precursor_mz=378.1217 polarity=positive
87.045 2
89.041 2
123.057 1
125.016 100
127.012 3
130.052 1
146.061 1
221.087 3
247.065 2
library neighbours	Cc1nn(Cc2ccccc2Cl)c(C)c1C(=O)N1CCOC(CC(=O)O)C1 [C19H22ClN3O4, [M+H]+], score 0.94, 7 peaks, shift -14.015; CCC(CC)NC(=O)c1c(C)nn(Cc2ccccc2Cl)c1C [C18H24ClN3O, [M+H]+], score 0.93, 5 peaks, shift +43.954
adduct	[M+H]+
candidate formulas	C18H20ClN3O4 (+0.5 ppm), C10H17FN9O4P (+5.1 ppm), C13H20FN5O5S (-6.6 ppm); 119 CHNOPSFCl formulas within 10 ppm
formula	C18H20ClN3O4
precursor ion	C18H21ClN3O4+
fragments	125.016 C7H6Cl+
diagnostic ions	125.016 = chlorobenzyl
rdbe	10
groups	carboxylic acid, amide, benzene ring, morpholine, pyrazole, aryl chloride
smiles	Cc1nn(Cc2ccccc2Cl)c(C)c1C(=O)N1CCOC(C(=O)O)C1
instrument	Bruker timsTOF Pro 2
collision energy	40 eV
ccs	182.6
